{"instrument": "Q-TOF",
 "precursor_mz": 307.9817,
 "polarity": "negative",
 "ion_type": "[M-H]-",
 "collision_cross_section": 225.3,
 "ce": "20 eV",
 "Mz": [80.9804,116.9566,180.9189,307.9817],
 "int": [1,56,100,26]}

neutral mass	308.9896
fragments	180.9189 C4H2ClO2S2-; 116.9566 C4H2ClS-
formula	C10H12ClNO4S2
groups	carboxylic acid, sulfonamide, pyrrolidine, thiophene, aryl chloride
smiles	CC1CCN(S(=O)(=O)c2ccc(Cl)s2)C1C(=O)O
name	1-[(5-chlorothiophen-2-yl)sulfonyl]-3-methylpyrrolidine-2-carboxylic acid
